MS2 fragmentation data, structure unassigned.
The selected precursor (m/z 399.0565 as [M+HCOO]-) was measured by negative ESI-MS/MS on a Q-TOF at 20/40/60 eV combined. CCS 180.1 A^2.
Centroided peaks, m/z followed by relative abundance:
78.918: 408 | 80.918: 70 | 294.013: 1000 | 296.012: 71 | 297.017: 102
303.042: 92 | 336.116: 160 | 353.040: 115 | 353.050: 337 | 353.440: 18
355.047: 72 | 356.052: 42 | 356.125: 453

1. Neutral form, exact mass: 354.0579
2. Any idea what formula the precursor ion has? C16H20BrN2O5-
3. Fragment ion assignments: 353.050 C15H18BrN2O3-, 294.013 C13H13BrNO2-, 78.918 Br-
4. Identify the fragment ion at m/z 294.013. C13H13BrNO2-
5. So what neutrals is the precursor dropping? CH2O2 (formic acid from the adduct) to 353.050
6. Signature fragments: 78.918 = bromide
7. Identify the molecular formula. C15H19BrN2O3
8. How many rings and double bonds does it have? 7
9. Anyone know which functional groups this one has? amide; alcohol; benzene ring; piperidine; aryl bromide
10. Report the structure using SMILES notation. Cc1c(Br)cccc1C(=O)N1CCCC(O)(CC(N)=O)C1
